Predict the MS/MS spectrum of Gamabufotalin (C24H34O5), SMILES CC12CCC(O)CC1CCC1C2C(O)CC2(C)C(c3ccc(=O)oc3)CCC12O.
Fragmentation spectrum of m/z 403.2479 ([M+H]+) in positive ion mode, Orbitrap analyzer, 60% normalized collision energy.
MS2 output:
mass=79.0540, height=63 C6H7+
mass=81.0697, height=61 C6H9+
mass=91.0541, height=59 C7H7+
mass=93.0697, height=70 C7H9+
mass=95.0853, height=53 C7H11+
mass=105.0698, height=87 C8H9+
mass=107.0854, height=100 C8H11+
mass=131.0855, height=68 C10H11+
